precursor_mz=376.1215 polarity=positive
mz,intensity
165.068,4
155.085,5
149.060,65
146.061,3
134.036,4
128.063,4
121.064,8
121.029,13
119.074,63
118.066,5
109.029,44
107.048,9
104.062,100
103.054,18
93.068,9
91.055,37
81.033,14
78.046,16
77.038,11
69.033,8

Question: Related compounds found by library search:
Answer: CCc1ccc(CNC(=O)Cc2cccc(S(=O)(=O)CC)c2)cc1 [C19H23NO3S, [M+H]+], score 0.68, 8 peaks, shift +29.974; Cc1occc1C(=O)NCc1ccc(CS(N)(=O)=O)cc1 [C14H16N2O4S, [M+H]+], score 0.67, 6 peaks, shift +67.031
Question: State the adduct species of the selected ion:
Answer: [M+H]+
Question: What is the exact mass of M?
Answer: 375.1140
Question: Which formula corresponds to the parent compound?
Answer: C19H21NO5S
Question: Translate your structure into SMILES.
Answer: CC1Oc2ccccc2OC1C(=O)NCc1ccc(CS(C)(=O)=O)cc1
Question: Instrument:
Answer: Bruker timsTOF Pro 2
Question: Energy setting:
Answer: 60 eV
Question: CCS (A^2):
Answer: 185.2
